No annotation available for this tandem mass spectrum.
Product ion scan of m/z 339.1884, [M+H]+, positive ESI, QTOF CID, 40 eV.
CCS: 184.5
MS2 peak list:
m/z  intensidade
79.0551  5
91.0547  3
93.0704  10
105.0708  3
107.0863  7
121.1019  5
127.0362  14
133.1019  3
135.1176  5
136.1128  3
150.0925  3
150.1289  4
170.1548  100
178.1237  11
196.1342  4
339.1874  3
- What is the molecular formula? C18H24F2N2O2
- Suggested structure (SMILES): O=C(NCc1cc(F)ccc1F)N1CCC2(CCC(O)CC2)CC1
